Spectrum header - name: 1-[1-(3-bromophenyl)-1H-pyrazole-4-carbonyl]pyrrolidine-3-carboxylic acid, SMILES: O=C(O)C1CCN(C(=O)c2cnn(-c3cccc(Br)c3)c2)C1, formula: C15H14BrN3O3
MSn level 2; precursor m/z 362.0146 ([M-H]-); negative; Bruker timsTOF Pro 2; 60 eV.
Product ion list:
78.921:10 106.043:10 107.051:100
Ion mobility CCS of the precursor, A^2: 184.6
